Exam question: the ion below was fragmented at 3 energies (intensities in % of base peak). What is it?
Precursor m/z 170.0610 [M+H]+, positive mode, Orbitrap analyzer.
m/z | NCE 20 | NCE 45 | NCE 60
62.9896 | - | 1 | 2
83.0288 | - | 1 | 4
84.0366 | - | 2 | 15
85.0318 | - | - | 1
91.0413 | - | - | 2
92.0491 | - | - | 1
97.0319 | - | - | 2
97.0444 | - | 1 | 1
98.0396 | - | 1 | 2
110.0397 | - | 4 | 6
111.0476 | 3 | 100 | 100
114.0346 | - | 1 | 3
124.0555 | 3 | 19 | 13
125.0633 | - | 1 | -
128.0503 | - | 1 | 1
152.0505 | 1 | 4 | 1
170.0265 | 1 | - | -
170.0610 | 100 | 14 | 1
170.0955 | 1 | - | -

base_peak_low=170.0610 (C8H9FNO2+); base_peak_high=111.0476 (C6H6FN+)
Annotated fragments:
124.0555 C7H7FN+; 111.0476 C6H6FN+
Proposed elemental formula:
C8H8FNO2
Structure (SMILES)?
C(Cc1cncc(F)c1)C(=O)O
Which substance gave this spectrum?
3-(5-fluoropyridin-3-yl)propanoic acid
